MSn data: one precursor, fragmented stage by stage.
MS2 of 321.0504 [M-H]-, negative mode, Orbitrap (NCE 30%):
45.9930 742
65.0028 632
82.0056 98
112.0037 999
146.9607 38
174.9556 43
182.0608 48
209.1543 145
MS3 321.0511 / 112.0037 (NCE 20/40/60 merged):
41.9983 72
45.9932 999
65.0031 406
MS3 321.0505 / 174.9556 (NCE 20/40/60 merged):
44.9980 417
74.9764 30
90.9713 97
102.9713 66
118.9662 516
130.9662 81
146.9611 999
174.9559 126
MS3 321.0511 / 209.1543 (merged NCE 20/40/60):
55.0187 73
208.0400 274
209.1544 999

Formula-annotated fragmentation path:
C17H9N2O5-, minus C13H7NO2 gives C4H2NO3-
{"formula": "C17H10N2O5", "smiles": "c1cc(NC(=O)c2ccc([N+](=O)[O-])o2)cc2oc3ccccc3c12"}
